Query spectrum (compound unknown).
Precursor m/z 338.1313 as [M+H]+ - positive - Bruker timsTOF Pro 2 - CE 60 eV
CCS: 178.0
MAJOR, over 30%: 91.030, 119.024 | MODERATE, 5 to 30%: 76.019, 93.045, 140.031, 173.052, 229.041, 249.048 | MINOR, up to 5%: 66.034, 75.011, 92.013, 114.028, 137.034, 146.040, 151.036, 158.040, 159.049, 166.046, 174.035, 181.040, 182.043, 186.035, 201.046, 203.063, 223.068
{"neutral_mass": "337.1238", "precursor_ion": "C16H18F2N3O3+", "formula": "C16H17F2N3O3", "groups": "alcohol, urea, benzene ring, pyridine, aryl fluoride", "smiles": "CC(CO)N(C)C(=O)Nc1ccnc(Oc2ccc(F)cc2F)c1"}
